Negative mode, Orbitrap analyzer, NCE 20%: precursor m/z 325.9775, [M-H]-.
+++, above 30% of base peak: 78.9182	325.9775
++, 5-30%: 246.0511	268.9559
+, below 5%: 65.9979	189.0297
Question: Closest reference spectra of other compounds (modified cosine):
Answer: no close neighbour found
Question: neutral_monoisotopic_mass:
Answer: 326.9855
Question: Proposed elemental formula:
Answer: C11H10BrN3O4
Question: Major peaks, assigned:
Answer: 246.0511 C11H8N3O4-, 78.9182 Br-
Question: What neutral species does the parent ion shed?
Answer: BrH (hydrogen bromide) to 246.0511
Question: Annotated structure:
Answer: Cn1c(NC(=O)c2ccc(Br)o2)cc(=O)n(C)c1=O
